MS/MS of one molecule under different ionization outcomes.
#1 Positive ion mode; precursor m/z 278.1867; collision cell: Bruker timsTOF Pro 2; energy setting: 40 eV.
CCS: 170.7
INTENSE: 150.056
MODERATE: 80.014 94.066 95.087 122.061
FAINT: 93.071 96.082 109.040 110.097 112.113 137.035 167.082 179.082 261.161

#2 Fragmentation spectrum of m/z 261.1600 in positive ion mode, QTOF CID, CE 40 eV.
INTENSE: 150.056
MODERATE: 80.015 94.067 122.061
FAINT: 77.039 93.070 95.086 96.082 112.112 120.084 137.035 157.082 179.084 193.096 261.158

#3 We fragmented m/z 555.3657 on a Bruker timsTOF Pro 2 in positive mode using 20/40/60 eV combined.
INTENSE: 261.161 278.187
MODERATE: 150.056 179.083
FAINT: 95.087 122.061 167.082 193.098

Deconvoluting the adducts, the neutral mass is 277.1794 from 278.1867 as [M+H]+; 277.1793 from 261.1600 as [M+H-NH3]+; 277.1792 from 555.3657 as [2M+H]+.
FORMULA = C15H23N3O2
FRAGMENTS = from the [M+H-NH3]+ precursor, 150.056 C8H8NO2+, 122.061 C7H8NO+, 112.112 C7H14N+, 94.067 C6H8N+, 80.015 C4H2NO+
SMILES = CC(N)C1CCN(C(=O)c2onc3c2CCCC3)CC1
NAME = 1-[1-(4,5,6,7-tetrahydro-2,1-benzoxazole-3-carbonyl)piperidin-4-yl]ethan-1-amine
